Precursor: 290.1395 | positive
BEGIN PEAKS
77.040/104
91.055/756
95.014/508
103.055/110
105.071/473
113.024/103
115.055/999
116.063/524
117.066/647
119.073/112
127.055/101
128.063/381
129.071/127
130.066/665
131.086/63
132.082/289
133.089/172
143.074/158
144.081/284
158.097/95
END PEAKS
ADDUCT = [M+H]+
NEUTRAL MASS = 289.1314
CANDIDATE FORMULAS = C9H19N7O2S (+0.4 ppm), C16H19NO4 (+2.8 ppm), C11H20ClN5O2 (+5.8 ppm); 23 CHNOPSFCl formulas within 10 ppm
FORMULA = C16H19NO4
FRAGMENTS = 130.066 C9H8N+, 115.055 C9H7+, 91.055 C7H7+
DIAGNOSTIC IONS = 91.055 = benzyl/tropylium
SMILES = Cc1ccccc1C1CN(C(=O)C2(C(=O)O)CC2)CCO1
INSTRUMENT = Bruker timsTOF Pro 2
COLLISION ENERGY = 60 eV
CCS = 166.2
